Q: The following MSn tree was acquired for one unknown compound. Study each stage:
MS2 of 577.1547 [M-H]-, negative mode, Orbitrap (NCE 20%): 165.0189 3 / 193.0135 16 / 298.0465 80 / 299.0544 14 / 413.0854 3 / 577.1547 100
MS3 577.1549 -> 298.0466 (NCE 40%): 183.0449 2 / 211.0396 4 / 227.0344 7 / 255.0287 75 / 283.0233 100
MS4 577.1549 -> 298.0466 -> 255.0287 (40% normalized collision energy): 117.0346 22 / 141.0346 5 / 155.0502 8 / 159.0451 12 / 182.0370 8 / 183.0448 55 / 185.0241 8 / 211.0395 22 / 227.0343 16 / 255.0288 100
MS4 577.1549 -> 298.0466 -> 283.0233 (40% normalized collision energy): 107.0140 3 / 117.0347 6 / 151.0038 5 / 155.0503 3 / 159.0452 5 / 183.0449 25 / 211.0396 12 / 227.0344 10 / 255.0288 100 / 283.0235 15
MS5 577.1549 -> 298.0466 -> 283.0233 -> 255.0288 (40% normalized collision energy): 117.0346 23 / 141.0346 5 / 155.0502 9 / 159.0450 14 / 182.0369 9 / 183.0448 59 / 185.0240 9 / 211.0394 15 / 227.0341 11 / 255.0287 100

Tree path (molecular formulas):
C27H29O14- -(C11H19O8)-> C16H10O6- -(C2H3O)-> C14H7O5-
C27H29O14- -(C11H19O8)-> C16H10O6- -(CH3)-> C15H7O6- -(CO)-> C14H7O5-
1. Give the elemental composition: C27H30O14
2. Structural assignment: c1(O)cc(OC)cc2oc(-c3ccc(O)cc3)c(OC3OC(CO)C(O)C3OC3OC(C)C(O)C(O)C3O)c(=O)c12
